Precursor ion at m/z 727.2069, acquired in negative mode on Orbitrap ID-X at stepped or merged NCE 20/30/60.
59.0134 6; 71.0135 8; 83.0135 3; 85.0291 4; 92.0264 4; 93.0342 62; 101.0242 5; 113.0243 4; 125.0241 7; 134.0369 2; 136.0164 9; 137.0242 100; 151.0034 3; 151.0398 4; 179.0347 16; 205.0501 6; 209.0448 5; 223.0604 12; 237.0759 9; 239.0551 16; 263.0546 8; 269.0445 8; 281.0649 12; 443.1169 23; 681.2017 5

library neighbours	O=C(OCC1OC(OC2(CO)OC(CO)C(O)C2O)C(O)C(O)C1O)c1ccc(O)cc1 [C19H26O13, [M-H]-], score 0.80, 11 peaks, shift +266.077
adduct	[M+HCOO]-
formula	C31H38O17
precursor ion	C32H39O19-
class	Cinnamic acids and derivatives / Hydroxycinnamic acids and derivatives
smiles	C1(O)C(COC(=O)c2ccc(O)cc2)OC(OC2(CO)OC(CO)C(O)C2OC(=O)C=Cc2cc(OC)c(OC)c(OC)c2)C(O)C1O
name	Tenuifoliside A
